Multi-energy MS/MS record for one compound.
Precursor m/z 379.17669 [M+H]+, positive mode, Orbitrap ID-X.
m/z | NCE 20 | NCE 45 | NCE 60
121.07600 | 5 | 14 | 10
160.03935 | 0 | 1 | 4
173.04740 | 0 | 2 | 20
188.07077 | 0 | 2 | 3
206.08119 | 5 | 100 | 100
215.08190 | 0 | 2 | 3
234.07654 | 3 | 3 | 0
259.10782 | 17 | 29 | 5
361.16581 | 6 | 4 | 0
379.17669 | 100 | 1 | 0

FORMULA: C21H22N4O3
SMILES: COc1ccc2nc(C(=O)N3CCN(c4ccccn4)CC3)cc(OC)c2c1
